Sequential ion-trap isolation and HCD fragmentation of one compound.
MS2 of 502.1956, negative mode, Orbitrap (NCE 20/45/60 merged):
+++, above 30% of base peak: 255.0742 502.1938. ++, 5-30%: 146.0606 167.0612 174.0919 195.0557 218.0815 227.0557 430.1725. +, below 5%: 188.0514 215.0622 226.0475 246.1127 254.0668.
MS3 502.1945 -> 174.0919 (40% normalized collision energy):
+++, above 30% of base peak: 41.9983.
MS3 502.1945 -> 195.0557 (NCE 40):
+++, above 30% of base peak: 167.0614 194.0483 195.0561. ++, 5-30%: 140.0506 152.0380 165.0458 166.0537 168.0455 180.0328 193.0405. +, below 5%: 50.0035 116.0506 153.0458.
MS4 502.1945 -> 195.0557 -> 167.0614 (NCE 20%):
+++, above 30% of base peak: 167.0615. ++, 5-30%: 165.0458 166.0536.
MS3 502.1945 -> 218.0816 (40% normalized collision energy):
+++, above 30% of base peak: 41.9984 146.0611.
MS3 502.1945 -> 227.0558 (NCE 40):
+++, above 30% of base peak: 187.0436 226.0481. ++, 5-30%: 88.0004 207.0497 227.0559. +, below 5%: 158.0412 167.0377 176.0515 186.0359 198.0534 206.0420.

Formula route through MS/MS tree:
C26H27F3N3O4- -(C15H15F3N2O3)-> C11H12NO-
C26H27F3N3O4- -(C14H15F3N2O)-> C12H12NO3-
Question: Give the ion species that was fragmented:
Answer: [M-H]-
Question: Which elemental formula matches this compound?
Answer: C26H28F3N3O4
Question: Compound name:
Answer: glucagon receptor antagonists-4
Question: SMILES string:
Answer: c1c(OC(CCC)c2ccc(C(=O)NCCC(=O)O)cc2)cc(C)c(-n2cc(C(F)(F)F)cn2)c1C
